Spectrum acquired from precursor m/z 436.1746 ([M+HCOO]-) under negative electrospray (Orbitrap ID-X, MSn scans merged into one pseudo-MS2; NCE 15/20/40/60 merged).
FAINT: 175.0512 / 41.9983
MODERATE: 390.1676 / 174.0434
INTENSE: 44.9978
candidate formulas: C20H21N7O2 (+1.9 ppm), C14H31FNO8P (-1.9 ppm), C16H26FN3O7 (+2.3 ppm), C18H26N5O3P (-2.4 ppm), C10H27FN7O6P (+5.0 ppm); 48 CHNOPSFCl formulas within 5 ppm
formula: C20H21N7O2
fragments: 390.1676 C20H20N7O2-, 175.0512 C9H7N2O2-, 174.0434 C9H6N2O2-
groups: imide, urea, benzene ring, piperidine, imidazole, pyrimidine
smiles: Cn1cnc2ncnc(N3CCC(N4CC(=O)N(c5ccccc5)C4=O)CC3)c21
